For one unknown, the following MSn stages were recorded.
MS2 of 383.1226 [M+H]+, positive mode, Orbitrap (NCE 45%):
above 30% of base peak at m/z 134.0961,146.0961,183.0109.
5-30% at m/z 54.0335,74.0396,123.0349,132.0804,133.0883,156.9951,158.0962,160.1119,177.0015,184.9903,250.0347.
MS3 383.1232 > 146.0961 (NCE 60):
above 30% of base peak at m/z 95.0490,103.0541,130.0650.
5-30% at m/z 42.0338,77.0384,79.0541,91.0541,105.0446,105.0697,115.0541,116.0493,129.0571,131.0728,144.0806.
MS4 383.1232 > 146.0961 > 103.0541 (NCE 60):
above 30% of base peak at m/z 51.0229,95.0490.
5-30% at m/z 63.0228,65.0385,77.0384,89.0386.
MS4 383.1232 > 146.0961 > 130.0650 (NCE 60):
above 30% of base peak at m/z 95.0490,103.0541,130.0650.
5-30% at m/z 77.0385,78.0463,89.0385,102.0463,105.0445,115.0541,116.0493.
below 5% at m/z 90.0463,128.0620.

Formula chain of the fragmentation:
C18H21F2N2O3S+ -(C8H9F2NO3S)-> C10H12N+ -(C2H5N)-> C8H7+
C18H21F2N2O3S+ -(C8H9F2NO3S)-> C10H12N+ -(CH4)-> C9H8N+
Q: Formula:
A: C18H20F2N2O3S
Q: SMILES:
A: CN1CCN(S(=O)(=O)c2ccccc2OC(F)F)C(c2ccccc2)C1
